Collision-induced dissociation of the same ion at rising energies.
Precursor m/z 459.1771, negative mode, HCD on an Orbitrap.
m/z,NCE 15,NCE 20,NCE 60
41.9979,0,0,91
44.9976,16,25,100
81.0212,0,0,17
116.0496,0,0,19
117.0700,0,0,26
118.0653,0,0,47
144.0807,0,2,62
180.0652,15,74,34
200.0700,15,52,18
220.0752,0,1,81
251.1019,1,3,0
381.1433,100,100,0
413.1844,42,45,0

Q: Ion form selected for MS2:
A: [M+HCOO]-
Q: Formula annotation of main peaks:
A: 144.0807 C10H10N-, 118.0653 C8H8N-, 117.0700 C9H9-, 116.0496 C8H6N-, 81.0212 C4H3NO-, 44.9976 CHO2-, 41.9979 CNO-
Q: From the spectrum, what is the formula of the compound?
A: C22H26N2O6
Q: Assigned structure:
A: N(CCC(=O)NC(Cc1ccccc1)C(=O)OC)C(=O)c1ccc(OC)c(OC)c1
